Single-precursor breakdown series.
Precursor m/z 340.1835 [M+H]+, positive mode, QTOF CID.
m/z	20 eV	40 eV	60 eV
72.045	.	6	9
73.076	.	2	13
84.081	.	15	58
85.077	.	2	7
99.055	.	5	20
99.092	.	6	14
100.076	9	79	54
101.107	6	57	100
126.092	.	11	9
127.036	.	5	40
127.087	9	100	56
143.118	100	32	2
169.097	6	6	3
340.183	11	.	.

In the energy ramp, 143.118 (C7H15N2O+) starts as the base peak and 101.107 (C5H13N2+) ends as it.
FORMULA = C17H23F2N3O2
SMILES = CC(=O)N1CCCN(C(=O)NCC(C)c2ccc(F)c(F)c2)CC1
NAME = 4-acetyl-N-[2-(3,4-difluorophenyl)propyl]-1,4-diazepane-1-carboxamide
